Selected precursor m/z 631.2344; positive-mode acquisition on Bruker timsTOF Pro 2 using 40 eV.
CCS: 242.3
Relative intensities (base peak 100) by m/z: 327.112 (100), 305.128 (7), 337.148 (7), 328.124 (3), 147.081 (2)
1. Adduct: [2M+Na]+
2. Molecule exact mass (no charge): 304.1223
3. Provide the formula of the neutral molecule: C16H17FN2O3
4. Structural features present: amide, benzene ring, pyrrolidine, aryl fluoride
5. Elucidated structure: Cc1cc(CC(=O)N2CCC(Oc3cccc(F)c3)C2)no1
